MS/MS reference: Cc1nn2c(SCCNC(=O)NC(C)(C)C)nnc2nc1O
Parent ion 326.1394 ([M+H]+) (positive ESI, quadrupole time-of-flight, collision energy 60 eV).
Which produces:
>30%: 143.0035	87.0555 [C3H7N2O+] | 5-30%: 184.0283 [C5H6N5OS+]	169.0181	126.0545	85.0274	84.9855 | <5%: 154.0085	75.0023	69.0097 [C2HN2O+]
